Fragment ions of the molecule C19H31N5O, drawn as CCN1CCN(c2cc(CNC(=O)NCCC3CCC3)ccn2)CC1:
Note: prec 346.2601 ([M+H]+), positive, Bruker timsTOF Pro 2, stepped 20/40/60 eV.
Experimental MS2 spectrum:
30-100%:
346.261 176.082
5-30%:
275.187 202.098 134.084
0-5%:
247.156 204.113 160.099 150.103 148.087 133.040 121.076
